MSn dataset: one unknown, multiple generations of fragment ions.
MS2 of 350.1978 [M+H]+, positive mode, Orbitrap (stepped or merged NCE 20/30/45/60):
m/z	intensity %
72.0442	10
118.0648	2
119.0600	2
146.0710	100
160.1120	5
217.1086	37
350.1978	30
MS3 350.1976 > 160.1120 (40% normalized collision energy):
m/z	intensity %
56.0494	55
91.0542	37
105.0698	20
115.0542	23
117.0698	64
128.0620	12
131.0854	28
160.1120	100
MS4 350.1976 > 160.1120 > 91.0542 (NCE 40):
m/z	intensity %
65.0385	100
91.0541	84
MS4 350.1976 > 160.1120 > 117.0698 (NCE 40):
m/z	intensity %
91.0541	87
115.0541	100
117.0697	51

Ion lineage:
C20H24N5O+ -(C9H10N4O)-> C11H14N+ -(C4H7N)-> C7H7+
C20H24N5O+ -(C9H10N4O)-> C11H14N+ -(C2H5N)-> C9H9+
Formula: C20H23N5O
Smiles: Cc1cnc2c(cnn2CC(=O)NCCN2CCc3ccccc3C2)c1
